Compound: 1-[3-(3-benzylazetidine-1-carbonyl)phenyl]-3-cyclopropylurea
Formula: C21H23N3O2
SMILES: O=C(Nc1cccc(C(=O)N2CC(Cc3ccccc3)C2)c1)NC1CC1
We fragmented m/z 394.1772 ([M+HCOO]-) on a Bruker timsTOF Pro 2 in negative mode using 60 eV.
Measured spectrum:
Mz = { 91.0563,92.0518,106.0651,117.0711,119.0626,120.0452,145.0410,147.0567,173.0722,265.1317 };
rel_int = { 15,17,11,35,21,23,26,100,24,20 };
ann = ["C7H7-","C6H6N-","C7H8N-","C9H9-","C7H7N2-","C7H6NO-","C8H5N2O-","C8H7N2O-","C10H9N2O-",""]
Collision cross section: 202.4
